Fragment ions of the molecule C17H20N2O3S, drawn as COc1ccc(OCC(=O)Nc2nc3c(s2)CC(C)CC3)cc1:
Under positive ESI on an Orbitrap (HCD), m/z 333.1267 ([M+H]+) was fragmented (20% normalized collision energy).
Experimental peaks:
strong (>30%): 169.079 [C8H13N2S+] 333.127 [C17H21N2O3S+]
medium (5-30%): 168.072 [C8H12N2S+] 181.080 [C9H13N2S+] 210.082 [C10H14N2OS+]
weak (<5%): 195.059 [C9H11N2OS+] 209.074 [C10H13N2OS+]
